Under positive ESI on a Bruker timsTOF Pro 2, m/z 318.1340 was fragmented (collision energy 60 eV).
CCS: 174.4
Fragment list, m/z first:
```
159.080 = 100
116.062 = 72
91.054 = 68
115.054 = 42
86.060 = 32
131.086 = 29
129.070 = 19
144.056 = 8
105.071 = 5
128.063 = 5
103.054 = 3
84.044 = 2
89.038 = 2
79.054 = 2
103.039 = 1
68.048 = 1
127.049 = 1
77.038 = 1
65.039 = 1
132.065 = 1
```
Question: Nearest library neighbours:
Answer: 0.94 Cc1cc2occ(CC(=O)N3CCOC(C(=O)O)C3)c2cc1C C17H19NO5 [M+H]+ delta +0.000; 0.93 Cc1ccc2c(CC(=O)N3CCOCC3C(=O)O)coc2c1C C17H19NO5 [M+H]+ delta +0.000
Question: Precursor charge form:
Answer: [M+H]+
Question: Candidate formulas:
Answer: C17H19NO5 (+1.3 ppm), C14H20FNO6 (-2.3 ppm), C13H20F5NS (+9.7 ppm); 45 CHNOPSFCl formulas within 10 ppm
Question: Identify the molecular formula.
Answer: C17H19NO5
Question: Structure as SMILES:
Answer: Cc1ccc2c(CC(=O)N3CCOC(C(=O)O)C3)coc2c1C
